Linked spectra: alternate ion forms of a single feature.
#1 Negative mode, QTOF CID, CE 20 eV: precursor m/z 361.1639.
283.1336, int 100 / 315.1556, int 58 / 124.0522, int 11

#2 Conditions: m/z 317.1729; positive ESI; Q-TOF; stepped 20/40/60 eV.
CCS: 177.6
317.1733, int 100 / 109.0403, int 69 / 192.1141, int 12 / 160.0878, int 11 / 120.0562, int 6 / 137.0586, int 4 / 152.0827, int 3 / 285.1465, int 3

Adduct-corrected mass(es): 316.1657 from 361.1639 as [M+HCOO]-, 316.1656 from 317.1729 as [M+H]+.
FORMULA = C15H20N6O2
FRAGMENTS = from the [M+HCOO]- precursor, 315.1556 C15H19N6O2-; 283.1336 C14H15N6O-; 124.0522 C5H6N3O-
SMILES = COC1CC(CNC(=O)c2cnn(C)c2)N(c2ccncn2)C1
